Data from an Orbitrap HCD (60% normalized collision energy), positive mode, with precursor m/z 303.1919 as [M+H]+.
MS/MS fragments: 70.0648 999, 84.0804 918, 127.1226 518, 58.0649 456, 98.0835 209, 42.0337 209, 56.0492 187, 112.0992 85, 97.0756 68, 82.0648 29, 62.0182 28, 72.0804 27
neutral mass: 302.1855
formula: C15H22N6O
rdbe: 8
smiles: N1(CCn2cc(-c3cccc(OC)n3)nn2)CCN(C)CC1
